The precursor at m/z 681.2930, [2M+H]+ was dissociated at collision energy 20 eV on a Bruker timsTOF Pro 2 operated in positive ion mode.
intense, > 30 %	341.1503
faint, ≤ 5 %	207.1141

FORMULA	C19H20N2O4
PRECURSOR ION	C38H41N4O8+
FRAGMENTS	341.1503 C19H21N2O4+
NAME	3-{4-[2-(furan-2-yl)cyclopropanecarbonyl]piperazine-1-carbonyl}phenol
SMILES	O=C(c1cccc(O)c1)N1CCN(C(=O)C2CC2c2ccco2)CC1
